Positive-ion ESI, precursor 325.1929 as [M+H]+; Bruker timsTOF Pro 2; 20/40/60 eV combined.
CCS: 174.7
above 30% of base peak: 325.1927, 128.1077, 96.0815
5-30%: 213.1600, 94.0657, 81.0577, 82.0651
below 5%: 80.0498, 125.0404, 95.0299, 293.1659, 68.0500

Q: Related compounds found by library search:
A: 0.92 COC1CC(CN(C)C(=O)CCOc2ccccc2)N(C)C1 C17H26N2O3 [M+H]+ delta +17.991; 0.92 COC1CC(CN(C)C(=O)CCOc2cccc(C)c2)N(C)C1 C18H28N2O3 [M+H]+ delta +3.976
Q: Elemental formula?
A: C17H25FN2O3
Q: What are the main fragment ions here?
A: 213.1600 C11H21N2O2+; 128.1077 C7H14NO+; 96.0815 C6H10N+
Q: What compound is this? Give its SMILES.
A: COC1CC(CN(C)C(=O)CCOc2ccc(F)cc2)N(C)C1
Q: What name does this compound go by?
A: 3-(4-fluorophenoxy)-N-{[(2S,4S)-4-methoxy-1-methylpyrrolidin-2-yl]methyl}-N-methylpropanamide
